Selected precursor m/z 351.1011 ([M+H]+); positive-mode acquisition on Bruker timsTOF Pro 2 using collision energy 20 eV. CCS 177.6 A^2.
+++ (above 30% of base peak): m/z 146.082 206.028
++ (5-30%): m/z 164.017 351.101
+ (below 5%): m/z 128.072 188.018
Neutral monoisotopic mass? 350.0936
Elemental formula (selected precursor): C16H19N2O5S+
What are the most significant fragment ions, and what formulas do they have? 206.028 C10H8NO2S+; 164.017 C8H6NOS+; 146.082 C6H12NO3+; 128.072 C6H10NO2+
Deduce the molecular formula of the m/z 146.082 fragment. C6H12NO3+
What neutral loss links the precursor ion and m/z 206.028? C6H11NO3
MolecularFormula: C16H18N2O5S
What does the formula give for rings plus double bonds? 9
Present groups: carboxylic acid; amide; lactam; thioether; benzene ring; morpholine
Elucidated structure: O=C(O)CC1CN(C(=O)CC2Sc3ccccc3NC2=O)CCO1
